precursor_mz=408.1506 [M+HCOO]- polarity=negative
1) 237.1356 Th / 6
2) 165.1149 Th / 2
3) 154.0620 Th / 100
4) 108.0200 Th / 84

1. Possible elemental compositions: C14H20F3N5O3 (+1.6 ppm), C11H25Cl2F2N7 (+2.0 ppm), C22H22ClN3 (+6.0 ppm), C12H19F6N5O (+8.3 ppm), C16H23F2NO6 (+8.4 ppm); 71 CHNOPSFCl formulas within 10 ppm
2. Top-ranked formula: C14H20F3N5O3
3. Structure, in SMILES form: CCOC(=O)c1c[nH]n(C2CCN(C(=O)NCC(F)(F)F)CC2)c1=N
4. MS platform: Bruker timsTOF Pro 2
5. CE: 60 eV
6. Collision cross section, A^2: 193.2
